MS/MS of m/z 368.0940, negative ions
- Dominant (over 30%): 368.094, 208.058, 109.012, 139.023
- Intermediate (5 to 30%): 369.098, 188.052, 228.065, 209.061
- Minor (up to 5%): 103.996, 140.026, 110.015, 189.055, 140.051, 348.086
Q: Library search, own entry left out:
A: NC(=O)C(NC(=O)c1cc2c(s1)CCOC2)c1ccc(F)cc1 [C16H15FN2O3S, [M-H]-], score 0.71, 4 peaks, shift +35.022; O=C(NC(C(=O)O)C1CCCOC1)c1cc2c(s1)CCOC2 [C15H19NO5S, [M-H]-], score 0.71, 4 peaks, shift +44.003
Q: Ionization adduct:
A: [M-H]-
Q: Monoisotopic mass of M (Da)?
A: 369.1010
Q: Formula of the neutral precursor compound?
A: C18H18F3NO2S
Q: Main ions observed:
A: 228.065 C11H9F3NO-, 208.058 C11H8F2NO-, 188.052 C11H7FNO-, 139.023 C7H7OS-, 109.012 C6H5S-
Q: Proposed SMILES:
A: c1cccc(CCC(NC(=O)c2cc3c(s2)CCOC3)C(F)(F)F)c1
Q: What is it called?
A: N-(1,1,1-trifluoro-4-phenylbutan-2-yl)-4H,6H,7H-thieno[3,2-c]pyran-2-carboxamide
Q: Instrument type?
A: Bruker timsTOF Pro 2
Q: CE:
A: stepped 20/40/60 eV
Q: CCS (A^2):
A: 189.6
